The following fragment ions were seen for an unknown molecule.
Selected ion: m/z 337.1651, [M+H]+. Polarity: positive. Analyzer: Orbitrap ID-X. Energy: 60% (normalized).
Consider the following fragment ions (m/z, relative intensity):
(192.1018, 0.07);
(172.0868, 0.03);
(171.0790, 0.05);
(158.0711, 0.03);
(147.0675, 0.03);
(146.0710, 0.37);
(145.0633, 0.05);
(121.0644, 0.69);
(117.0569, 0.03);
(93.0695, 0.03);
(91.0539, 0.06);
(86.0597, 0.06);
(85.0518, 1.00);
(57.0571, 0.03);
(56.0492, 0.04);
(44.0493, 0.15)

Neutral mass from [M+H]+: 337.1651 - 1.0073 = 336.1578 Da.
Filtering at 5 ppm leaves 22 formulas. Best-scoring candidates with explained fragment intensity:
C9H18F2N10O2 -1.2 ppm, 85%
C12H17FN10O +2.2 ppm, 97%
C19H20N4O2 -2.4 ppm, 100%
C10H22FN8O2P -2.7 ppm, 86%
C11H22ClFN8O -3.2 ppm, 84%
Tied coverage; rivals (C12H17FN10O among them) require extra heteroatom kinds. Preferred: C19H20N4O2, -2.4 ppm, RDBE 12.
Peak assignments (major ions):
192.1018 C11H14NO2+, loss of C8H7N3
171.0790 C10H9N3+, loss of C9H12NO2
146.0710 C8H8N3+, loss of C11H13NO2
145.0633 C8H7N3+, loss of C11H14NO2
121.0644 C8H9O+, loss of C11H12N4O
91.0539 C7H7+, loss of C12H14N4O2
86.0597 C4H8NO+, loss of C15H13N3O
56.0492 C3H6N+, loss of C16H15N3O2
44.0493 C2H6N+, loss of C17H15N3O2
Suggested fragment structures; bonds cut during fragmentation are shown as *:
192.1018 *CCNC(=O)COc1ccccc1C
171.0790 *CCn1ccc(-c2ccccn2)n1
146.0710 *n1ccc(-c2ccccn2)n1
145.0633 *n1ccc(-c2ccccn2)n1
Taken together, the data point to Cc1ccccc1OCC(=O)NCCn1ccc(-c2ccccn2)n1 (C19H20N4O2).
Isomers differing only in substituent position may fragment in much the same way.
